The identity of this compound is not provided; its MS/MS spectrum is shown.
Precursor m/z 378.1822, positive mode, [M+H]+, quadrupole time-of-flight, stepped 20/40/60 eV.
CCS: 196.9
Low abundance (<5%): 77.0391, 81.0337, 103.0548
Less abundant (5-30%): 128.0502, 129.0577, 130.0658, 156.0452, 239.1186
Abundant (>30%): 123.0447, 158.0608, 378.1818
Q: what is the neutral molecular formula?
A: C22H23N3O3
Q: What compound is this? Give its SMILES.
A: Cc1cc(C(=O)NC2CCN(C(=O)c3cccc4ncccc34)CC2)c(C)o1
Q: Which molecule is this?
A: 2,5-dimethyl-N-[1-(quinoline-5-carbonyl)piperidin-4-yl]furan-3-carboxamide
